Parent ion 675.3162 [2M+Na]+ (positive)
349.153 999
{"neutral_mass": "326.1630", "formula": "C19H22N2O3", "instrument": "Bruker timsTOF Pro 2", "collision_energy": "40 eV", "ccs": "269.0"}
